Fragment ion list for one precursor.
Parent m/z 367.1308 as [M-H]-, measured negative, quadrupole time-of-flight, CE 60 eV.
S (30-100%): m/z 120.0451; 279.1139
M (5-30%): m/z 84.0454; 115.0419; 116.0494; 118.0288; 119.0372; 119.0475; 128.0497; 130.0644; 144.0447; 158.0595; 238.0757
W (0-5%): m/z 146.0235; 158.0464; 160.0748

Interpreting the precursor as [M-H]- gives M = 367.1308 + 1.0073, i.e. 368.1381 Da.
Accurate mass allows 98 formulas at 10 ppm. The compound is C20H20N2O5 (+2.3 ppm, 12 rings plus double bonds).
Can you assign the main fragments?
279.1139 C17H15N2O2-, loss of C3H4O3
158.0595 C10H8NO-, loss of C10H11NO4
130.0644 C9H8N-, loss of C11H11NO5
128.0497 C9H6N-, loss of C11H13NO5
120.0451 C7H6NO-, loss of C13H13NO4
119.0372 C7H5NO-, loss of C13H14NO4
118.0288 C7H4NO-, loss of C13H15NO4
116.0494 C8H6N-, loss of C12H13NO5
84.0454 C4H6NO-, loss of C16H13NO4
Proposed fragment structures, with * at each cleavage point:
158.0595 *c1cccc(N2CCCC2=O)c1
120.0451 *NC(=O)c1cccc(*)c1
119.0372 *NC(=O)c1cccc(*)c1
118.0288 *NC(=O)c1cccc(*)c1
Identification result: 2-methoxy-5-({[3-(2-oxopyrrolidin-1-yl)phenyl]formamido}methyl)benzoic acid (C20H20N2O5) with SMILES COc1ccc(CNC(=O)c2cccc(N3CCCC3=O)c2)cc1C(=O)O.
